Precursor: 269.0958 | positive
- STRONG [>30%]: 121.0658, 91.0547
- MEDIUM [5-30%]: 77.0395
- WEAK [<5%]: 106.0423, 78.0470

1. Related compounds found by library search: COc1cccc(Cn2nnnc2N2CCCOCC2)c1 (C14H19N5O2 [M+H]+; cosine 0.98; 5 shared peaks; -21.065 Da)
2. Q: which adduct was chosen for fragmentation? [M+H]+
3. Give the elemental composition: C12H16N2O3S
4. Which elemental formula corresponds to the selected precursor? C12H17N2O3S+
5. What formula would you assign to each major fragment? 121.0658 C8H9O+, 106.0423 C7H6O+, 91.0547 C7H7+, 78.0470 C6H6+, 77.0395 C6H5+
6. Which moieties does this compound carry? amide; imide; methoxy; urea; thioether; benzene ring
7. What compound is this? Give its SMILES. COc1cccc(CSC(C)C(=O)NC(N)=O)c1
8. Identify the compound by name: (2-{[(3-methoxyphenyl)methyl]sulfanyl}propanoyl)urea
9. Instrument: Bruker timsTOF Pro 2
10. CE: 40 eV
